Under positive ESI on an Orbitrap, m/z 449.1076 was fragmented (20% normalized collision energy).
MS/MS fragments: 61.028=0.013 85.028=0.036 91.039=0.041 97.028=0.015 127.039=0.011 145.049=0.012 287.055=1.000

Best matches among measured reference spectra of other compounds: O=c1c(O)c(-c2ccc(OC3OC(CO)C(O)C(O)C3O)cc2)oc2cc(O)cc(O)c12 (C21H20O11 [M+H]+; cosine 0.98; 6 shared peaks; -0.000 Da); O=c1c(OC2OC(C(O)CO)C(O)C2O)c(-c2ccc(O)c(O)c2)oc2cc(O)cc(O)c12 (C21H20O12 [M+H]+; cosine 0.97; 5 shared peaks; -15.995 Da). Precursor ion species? [M+H]+. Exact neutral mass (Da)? 448.1006. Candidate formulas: C23H17FN4O3S (-0.5 ppm), C21H20O11 (-0.5 ppm), C17H17ClN8O5 (-1.6 ppm), C11H25F4N4O4PS2 (+2.7 ppm), C14H17FN6O10 (+2.9 ppm); 167 CHNOPSFCl formulas within 5 ppm. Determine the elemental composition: C21H20O11. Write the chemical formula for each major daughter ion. 287.055 C15H11O6+, 91.039 C3H7O3+, 85.028 C4H5O2+. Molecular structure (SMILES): O=c1c(OC2OC(CO)C(O)C(O)C2O)c(-c2ccc(O)cc2)oc2cc(O)cc(O)c12. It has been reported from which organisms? Camellia sinensis, Phaseolus vulgaris, among others.
